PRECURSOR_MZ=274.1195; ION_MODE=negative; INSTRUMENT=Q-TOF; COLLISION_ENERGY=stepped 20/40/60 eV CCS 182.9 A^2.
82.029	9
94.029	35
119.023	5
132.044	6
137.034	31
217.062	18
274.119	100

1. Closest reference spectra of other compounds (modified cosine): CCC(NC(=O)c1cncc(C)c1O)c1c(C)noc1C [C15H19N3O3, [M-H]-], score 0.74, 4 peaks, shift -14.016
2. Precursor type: [M-H]-
3. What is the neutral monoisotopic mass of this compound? 275.1270
4. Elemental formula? C14H17N3O3
5. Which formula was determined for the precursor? C14H16N3O3-
6. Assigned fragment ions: 137.034 C6H5N2O2-, 119.023 C6H3N2O-, 94.029 C5H4NO-, 82.029 C4H4NO-
7. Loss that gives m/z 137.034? C8H11NO
8. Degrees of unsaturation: 8
9. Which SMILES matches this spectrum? Cc1noc(C)c1C(C)(C)NC(=O)c1cncc(O)c1
10. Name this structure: N-[2-(3,5-dimethyl-1,2-oxazol-4-yl)propan-2-yl]-5-hydroxypyridine-3-carboxamide
